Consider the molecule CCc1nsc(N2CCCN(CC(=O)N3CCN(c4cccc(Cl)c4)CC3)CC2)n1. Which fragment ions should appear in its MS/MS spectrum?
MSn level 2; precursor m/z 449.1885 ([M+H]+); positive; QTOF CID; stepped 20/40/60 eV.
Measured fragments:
m/z  Relative
449.190  100
225.117  77
182.075  43
170.075  34
70.065  19
127.033  18
156.059  17
180.059  13
115.033  9
96.081  7
111.092  5
100.022  3
142.044  3
125.017  3
CCS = 211.1
